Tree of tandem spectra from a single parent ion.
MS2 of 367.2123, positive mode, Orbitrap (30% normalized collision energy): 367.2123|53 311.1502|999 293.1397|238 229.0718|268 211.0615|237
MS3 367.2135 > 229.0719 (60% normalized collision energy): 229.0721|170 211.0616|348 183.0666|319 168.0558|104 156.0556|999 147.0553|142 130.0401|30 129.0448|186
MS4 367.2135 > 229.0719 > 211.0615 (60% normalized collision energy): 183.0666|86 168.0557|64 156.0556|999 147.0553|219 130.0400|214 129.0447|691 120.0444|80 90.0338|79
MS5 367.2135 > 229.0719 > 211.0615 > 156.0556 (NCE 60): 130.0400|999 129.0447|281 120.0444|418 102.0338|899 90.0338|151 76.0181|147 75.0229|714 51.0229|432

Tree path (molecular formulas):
C21H27N4O2+ -(C10H18)-> C11H9N4O2+ -(H2O)-> C11H7N4O+ -(C2HNO)-> C9H6N3+
{"adduct": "[M+H]+", "formula": "C21H26N4O2", "name": "butan-2-yl 2-amino-1-cyclohexylpyrrolo[3,2-b]quinoxaline-3-carboxylate", "smiles": "CCC(C)OC(=O)c1c(N)n(C2CCCCC2)c2nc3ccccc3nc12"}
